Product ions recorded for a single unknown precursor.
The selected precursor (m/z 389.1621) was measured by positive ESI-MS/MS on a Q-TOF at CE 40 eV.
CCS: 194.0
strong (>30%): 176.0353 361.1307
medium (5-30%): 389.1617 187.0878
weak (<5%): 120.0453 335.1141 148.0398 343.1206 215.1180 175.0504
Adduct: [M+H]+
What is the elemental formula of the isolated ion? C22H21N4O3+
Fragmentation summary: 361.1307 C20H17N4O3+; 176.0353 C9H6NO3+; 120.0453 C7H6NO+
Elemental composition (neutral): C22H20N4O3
What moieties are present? amide; benzene ring; pyrazole
Q: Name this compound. N-(3-cyclobutyl-1-phenyl-1H-pyrazol-5-yl)-3-methyl-2-oxo-2,3-dihydro-1,3-benzoxazole-7-carboxamide
Q: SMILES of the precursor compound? Cn1c(=O)oc2c(C(=O)Nc3cc(C4CCC4)nn3-c3ccccc3)cccc21
